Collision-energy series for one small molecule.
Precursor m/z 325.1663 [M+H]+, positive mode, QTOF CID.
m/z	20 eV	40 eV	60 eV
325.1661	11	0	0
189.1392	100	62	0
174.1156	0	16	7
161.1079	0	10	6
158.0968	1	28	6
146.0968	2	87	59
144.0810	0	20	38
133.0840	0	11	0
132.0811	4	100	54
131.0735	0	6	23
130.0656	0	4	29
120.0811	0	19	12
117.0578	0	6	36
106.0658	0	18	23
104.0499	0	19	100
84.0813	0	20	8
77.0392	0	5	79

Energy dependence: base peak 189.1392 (C12H17N2+) at low CE -> 104.0499 (C7H6N+) at high CE.
FRAGMENTS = 189.1392 C12H17N2+, 174.1156 C11H14N2+, 161.1079 C10H13N2+, 158.0968 C11H12N+, 146.0968 C10H12N+, 144.0810 C10H10N+, 132.0811 C9H10N+, 131.0735 C9H9N+
FORMULA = C18H20N4O2
SMILES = c1ccc(N2CCCN(Cc3nc(-c4ccoc4)no3)CC2)cc1
